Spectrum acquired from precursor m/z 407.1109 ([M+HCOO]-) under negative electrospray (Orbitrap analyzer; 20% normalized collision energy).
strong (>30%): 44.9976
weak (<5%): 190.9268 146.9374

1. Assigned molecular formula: C16H16F2N6S
2. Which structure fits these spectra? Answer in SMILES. CSc1nc(C(F)F)cc(N2CCN(c3ccc(C#N)nc3)CC2)n1
